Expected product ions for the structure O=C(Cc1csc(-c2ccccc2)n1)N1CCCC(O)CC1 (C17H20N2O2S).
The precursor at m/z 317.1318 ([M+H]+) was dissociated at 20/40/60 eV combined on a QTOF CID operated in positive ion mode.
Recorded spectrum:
70.9959 4
98.0973 43 C6H12N+
104.0502 8 C7H6N+
116.1077 7 C6H14NO+
174.0378 60 C10H8NS+
202.0327 6 C11H8NOS+
220.0437 4 C11H10NO2S+
299.1217 14 C17H19N2OS+
317.1328 100 C17H21N2O2S+
